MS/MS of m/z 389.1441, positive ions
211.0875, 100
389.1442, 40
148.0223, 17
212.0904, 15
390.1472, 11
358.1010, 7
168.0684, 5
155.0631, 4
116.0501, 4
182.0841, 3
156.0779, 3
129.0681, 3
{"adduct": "[M+H]+", "formula": "C22H20N4OS", "smiles": "CN(Cc1nc2ccccc2s1)C(=O)c1cc(C2CC2)nn1-c1ccccc1", "instrument": "Bruker timsTOF Pro 2", "collision_energy": "stepped 20/40/60 eV", "ccs": "192.9"}
